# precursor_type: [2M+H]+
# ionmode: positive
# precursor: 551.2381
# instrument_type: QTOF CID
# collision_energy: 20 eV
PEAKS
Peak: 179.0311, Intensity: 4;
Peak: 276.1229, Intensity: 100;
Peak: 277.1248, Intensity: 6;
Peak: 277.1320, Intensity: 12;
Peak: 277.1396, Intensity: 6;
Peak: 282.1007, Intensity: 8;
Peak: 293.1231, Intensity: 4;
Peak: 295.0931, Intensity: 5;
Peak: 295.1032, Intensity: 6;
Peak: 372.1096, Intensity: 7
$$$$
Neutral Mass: 275.1158
Formula: C15H17NO4
